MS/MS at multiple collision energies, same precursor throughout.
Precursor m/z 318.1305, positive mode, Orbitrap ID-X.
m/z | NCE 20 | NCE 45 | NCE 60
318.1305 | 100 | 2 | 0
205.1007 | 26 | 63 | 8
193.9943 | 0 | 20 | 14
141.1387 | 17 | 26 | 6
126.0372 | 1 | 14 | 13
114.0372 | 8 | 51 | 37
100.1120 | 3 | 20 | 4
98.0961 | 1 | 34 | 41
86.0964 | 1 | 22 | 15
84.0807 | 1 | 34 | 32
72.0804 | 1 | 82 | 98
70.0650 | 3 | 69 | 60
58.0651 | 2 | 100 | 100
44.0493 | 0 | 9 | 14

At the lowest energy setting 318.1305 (C13H24N3O2S2+) is the base peak; at the highest, 58.0651 (C3H8N+) is.
ADDUCT: [M+H]+
FORMULA: C13H23N3O2S2
SMILES: CCC1CN(C)CCCN1S(=O)(=O)c1nc(C)c(C)s1
